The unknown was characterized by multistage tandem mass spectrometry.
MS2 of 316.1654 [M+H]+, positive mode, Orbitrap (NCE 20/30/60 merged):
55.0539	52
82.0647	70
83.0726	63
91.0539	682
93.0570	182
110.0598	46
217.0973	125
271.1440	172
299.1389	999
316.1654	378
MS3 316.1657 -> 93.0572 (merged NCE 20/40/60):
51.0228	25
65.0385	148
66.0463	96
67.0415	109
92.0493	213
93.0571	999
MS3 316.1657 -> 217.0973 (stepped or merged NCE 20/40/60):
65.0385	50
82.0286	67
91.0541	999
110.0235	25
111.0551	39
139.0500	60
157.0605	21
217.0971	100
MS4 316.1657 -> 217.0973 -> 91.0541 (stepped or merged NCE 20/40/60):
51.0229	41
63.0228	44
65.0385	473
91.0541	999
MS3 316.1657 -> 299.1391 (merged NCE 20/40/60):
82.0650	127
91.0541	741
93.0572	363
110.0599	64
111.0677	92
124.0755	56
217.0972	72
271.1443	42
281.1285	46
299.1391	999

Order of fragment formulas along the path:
C17H22N3O3+ -(C11H15N2O3)-> C6H7N+
C17H22N3O3+ -(C5H9NO)-> C12H13N2O2+ -(C5H6N2O2)-> C7H7+
C17H22N3O3+ -(H3N)-> C17H19N2O3+
MolecularFormula:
C17H21N3O3
Class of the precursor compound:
Carboxylic acids and derivatives / Amino acids, peptides, and analogues
Canonical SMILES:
NC(=O)C1CCN(C2CC(=O)N(Cc3ccccc3)C2=O)CC1
Name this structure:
1-(1-benzyl-2,5-dioxopyrrolidin-3-yl)piperidine-4-carboxamide
